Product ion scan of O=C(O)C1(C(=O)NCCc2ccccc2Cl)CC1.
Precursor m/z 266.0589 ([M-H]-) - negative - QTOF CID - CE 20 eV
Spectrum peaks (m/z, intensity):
84.046 100
125.016 36
222.069 4
266.060 82
Ion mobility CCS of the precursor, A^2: 163.2
